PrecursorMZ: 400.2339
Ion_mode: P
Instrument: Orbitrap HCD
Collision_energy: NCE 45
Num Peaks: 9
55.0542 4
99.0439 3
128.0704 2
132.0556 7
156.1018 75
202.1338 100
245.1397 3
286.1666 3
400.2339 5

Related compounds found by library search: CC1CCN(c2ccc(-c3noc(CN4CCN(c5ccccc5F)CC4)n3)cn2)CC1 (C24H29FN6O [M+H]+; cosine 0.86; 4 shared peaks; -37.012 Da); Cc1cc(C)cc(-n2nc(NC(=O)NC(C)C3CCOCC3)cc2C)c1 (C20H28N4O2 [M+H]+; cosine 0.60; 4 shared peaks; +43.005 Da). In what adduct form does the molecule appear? [M+H]+. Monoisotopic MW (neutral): 399.2270. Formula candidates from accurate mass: C17H33F3N3O2P (+0.9 ppm), C21H29N5O3 (-1.0 ppm), C16H30ClN9O (+1.1 ppm); 25 CHNOPSFCl formulas within 5 ppm. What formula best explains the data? C21H29N5O3. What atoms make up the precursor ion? C21H30N5O3+. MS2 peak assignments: 156.1018 C8H14NO2+; 132.0556 C7H6N3+; 55.0542 C4H7+. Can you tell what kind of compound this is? Organoheterocyclic compounds > Azaspirodecane derivatives. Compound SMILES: C1CCN(c2ccc(-c3noc(CN4CCC5(CC4)OCCO5)n3)cn2)CC1C.
